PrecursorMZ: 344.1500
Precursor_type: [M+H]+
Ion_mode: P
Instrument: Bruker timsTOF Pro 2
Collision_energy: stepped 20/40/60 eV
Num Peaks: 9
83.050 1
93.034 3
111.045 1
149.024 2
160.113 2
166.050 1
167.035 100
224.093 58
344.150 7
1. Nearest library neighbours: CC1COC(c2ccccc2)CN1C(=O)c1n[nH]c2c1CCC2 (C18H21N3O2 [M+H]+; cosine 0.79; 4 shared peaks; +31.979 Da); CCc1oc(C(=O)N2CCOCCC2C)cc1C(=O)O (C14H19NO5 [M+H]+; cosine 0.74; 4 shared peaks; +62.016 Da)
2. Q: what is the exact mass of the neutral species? 343.1420
3. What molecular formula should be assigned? C19H21NO5
4. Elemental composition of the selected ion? C19H22NO5+
5. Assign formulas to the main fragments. 224.093 C11H14NO4+, 167.035 C8H7O4+, 93.034 C6H5O+
6. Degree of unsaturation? 10
7. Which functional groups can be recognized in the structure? carboxylic acid, amide, benzene ring, morpholine, furan
8. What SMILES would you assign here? c1cccc(C2COC(C)CN2C(=O)c2cc(C(=O)O)c(CC)o2)c1
